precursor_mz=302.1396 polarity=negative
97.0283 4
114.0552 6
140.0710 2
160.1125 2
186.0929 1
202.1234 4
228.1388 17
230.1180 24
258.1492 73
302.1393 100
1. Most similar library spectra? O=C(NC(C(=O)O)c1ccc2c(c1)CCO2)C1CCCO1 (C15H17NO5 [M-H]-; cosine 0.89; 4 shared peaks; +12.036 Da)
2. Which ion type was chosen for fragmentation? [M-H]-
3. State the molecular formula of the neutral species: C17H21NO4
4. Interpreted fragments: 258.1492 C16H20NO2-, 230.1180 C14H16NO2-, 228.1388 C15H18NO-
5. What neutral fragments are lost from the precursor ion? CO2 (carbon dioxide) to 258.1492
6. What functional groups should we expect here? carboxylic acid, amide, benzene ring, piperidine
7. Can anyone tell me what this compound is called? 2-[1-(oxolane-2-carbonyl)piperidin-4-yl]benzoic acid
8. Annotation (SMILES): O=C(O)c1ccccc1C1CCN(C(=O)C2CCCO2)CC1
9. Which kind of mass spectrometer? Bruker timsTOF Pro 2
10. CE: 20 eV
11. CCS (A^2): 191.6
